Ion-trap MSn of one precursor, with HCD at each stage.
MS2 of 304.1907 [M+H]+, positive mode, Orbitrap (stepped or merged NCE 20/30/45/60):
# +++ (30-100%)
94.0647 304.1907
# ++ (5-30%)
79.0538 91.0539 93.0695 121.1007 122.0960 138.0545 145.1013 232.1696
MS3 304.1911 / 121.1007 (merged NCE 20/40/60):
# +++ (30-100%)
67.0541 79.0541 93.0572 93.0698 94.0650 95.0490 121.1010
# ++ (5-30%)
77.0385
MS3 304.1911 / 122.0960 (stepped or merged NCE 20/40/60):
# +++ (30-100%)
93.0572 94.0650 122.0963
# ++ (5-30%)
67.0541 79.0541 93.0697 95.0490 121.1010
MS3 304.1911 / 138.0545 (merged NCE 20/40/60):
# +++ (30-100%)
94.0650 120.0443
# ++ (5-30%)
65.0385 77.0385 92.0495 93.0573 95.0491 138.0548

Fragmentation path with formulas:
C18H26NO3+, minus C9H13NO3 gives C9H13+
C18H26NO3+, minus C10H14O3 gives C8H12N+
C18H26NO3+, minus C11H18O gives C7H8NO2+
Formula: C18H25NO3
Smiles: CCOC(=O)c1ccc(NC(=O)CCC2CCCCC2)cc1
